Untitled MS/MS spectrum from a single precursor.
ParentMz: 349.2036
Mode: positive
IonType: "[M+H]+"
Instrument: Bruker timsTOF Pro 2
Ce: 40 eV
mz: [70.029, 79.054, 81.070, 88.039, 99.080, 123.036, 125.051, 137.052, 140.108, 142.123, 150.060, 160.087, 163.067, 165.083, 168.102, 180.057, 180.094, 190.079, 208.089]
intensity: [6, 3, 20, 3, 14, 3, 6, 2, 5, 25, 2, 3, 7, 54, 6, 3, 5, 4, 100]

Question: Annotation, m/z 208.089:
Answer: C10H11FN3O+
Question: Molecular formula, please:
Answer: C18H25FN4O2
Question: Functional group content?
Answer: aniline nitrogen, urea, pyridine, morpholine, pyrrolidine, aryl fluoride
Question: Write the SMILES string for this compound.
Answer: O=C(NC1CCN(c2ncccc2F)C1)N1CCOC2(CCCC2)C1
